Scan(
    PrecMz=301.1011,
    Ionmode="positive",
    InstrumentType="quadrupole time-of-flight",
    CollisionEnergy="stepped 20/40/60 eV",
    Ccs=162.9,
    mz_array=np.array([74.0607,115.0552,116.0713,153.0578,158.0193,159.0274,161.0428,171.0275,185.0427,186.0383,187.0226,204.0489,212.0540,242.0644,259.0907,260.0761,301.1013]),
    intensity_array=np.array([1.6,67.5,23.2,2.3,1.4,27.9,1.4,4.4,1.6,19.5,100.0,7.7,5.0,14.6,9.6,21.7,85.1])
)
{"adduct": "[M+H]+", "formula": "C16H16N2O2S", "smiles": "CC(=O)N1CC(NC(=O)c2cscc2-c2ccccc2)C1"}
